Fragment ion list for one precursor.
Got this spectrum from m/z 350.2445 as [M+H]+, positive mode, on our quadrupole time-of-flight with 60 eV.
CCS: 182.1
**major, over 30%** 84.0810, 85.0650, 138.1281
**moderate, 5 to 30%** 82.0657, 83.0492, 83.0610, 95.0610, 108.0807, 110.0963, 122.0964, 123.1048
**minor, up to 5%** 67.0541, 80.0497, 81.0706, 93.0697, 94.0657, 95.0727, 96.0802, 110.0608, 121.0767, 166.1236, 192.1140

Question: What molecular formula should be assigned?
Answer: C19H31N3O3
Question: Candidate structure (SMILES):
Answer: O(CC1CCCO1)C(C(=O)N1CCCC(n2cc(C)cn2)C1)C(C)C
